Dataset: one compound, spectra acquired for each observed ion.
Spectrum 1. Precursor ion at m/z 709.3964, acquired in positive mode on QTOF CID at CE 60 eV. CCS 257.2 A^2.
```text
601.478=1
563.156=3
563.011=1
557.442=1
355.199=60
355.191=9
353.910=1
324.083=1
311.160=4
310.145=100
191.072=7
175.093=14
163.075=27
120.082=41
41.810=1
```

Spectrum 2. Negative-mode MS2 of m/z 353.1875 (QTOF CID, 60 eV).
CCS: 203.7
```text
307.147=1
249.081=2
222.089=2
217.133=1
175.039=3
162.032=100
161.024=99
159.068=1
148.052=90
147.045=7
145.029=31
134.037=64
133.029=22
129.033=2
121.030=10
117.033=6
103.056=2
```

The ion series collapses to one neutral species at 354.1946 from 709.3964 as [2M+H]+, 354.1948 from 353.1875 as [M-H]-.
- Molecular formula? C21H26N2O3
- Top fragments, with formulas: from the [2M+H]+ precursor, 310.145 C19H20NO3+, 191.072 C11H11O3+, 163.075 C10H11O2+, 120.082 C8H10N+
- Assigned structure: COc1ccc2c(c1)CC(C(=O)Nc1ccc(CCN(C)C)cc1)CO2
- Proper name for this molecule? N-{4-[2-(dimethylamino)ethyl]phenyl}-6-methoxy-3,4-dihydro-2H-1-benzopyran-3-carboxamide
